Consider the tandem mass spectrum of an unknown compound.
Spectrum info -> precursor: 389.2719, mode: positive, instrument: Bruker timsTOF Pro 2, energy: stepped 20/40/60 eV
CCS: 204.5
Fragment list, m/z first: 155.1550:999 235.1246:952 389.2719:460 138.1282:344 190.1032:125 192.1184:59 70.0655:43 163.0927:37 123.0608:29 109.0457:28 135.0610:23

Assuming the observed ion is [M+H]+, M is 389.2719 - 1.0073 = 388.2646 Da.
How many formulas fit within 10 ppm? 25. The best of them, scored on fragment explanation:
C22H33FN4O +2.0 ppm, 100%
C12H31F3N10O +3.0 ppm, 76%
C14H32N10O3 -3.2 ppm, 59%
C25H32N4 +5.0 ppm, 89%
C17H36N6O2S +6.6 ppm, 60%
C25H32N4 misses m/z 190.1032; C22H33FN4O gets it as C12H13FN+.
Preferred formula C22H33FN4O -- +2.0 ppm, RDBE 8, strongest fragment support.
Taking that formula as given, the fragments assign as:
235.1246 C13H16FN2O+, loss of C9H18N2
192.1184 C12H15FN+, loss of C10H19N3O
190.1032 C12H13FN+, loss of C10H21N3O
163.0927 C11H12F+, loss of C11H22N4O
155.1550 C9H19N2+, loss of C13H15FN2O
138.1282 C9H16N+, loss of C13H18FN3O
70.0655 C4H8N+, loss of C18H26FN3O
For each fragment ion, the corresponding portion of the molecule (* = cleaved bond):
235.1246 *C(=O)NCC1CNCCC1c1ccc(F)cc1
192.1184 *CC1CNCCC1c1ccc(F)cc1
190.1032 *CC1CNCCC1c1ccc(F)cc1
155.1550 *N1CCC2(CCNCC2)CC1
Pretty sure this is O=C(NCC1CNCCC1c1ccc(F)cc1)N1CCC2(CCNCC2)CC1 - formula checks out as C22H33FN4O.
